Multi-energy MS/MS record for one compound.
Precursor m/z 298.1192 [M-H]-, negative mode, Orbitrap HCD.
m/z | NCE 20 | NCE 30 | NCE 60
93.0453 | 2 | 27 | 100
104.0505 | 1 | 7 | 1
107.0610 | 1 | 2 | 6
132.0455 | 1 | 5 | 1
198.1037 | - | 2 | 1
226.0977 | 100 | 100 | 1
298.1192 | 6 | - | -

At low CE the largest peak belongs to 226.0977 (C13H12N3O-); by high CE, 93.0453 (C5H5N2-) is largest.
Q: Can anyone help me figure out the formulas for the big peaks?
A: 226.0977 C13H12N3O-; 93.0453 C5H5N2-
Q: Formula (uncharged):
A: C16H17N3O3
Q: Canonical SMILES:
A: Cc1cc(C(=O)N(CCC(=O)O)Cc2ccccc2)ncn1
